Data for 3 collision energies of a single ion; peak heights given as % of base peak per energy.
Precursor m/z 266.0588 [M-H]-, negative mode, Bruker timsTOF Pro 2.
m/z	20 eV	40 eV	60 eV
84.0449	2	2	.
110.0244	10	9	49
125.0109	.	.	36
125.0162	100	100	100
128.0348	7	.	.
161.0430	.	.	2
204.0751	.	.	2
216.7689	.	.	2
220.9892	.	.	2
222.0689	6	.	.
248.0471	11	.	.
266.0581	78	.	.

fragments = 248.0471 C13H11ClNO2-; 125.0162 C7H6Cl-; 125.0109 C5H3NO3-; 110.0244 C5H4NO2-
formula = C13H14ClNO3
smiles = O=C(O)C1CC1C(=O)NCCc1ccccc1Cl
